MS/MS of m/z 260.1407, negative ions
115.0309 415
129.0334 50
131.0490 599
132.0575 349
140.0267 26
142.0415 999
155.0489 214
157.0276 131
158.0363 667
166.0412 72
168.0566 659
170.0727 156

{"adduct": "[M-H]-", "formula": "C14H19N3O2", "fragments": "168.0566 C10H6N3-; 158.0363 C8H4N3O-; 142.0415 C8H4N3-; 132.0575 C7H6N3-; 115.0309 C7H3N2-", "groups": "amide; methoxy; aniline nitrogen; nitrile; benzene ring", "smiles": "CCCNc1ccc(C#N)cc1NC(=O)C(C)OC", "instrument": "Bruker timsTOF Pro 2", "collision_energy": "60 eV", "ccs": "165.4"}
